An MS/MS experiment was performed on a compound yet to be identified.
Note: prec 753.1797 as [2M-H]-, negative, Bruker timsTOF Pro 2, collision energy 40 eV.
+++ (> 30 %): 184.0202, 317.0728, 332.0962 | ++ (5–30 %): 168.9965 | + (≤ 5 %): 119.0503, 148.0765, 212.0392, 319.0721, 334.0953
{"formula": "C18H19NO6S", "smiles": "COc1ccc(CC(=O)O)cc1S(=O)(=O)N1CCOc2cc(C)ccc21", "name": "2-{4-methoxy-3-[(7-methyl-3,4-dihydro-2H-1,4-benzoxazin-4-yl)sulfonyl]phenyl}acetic acid"}
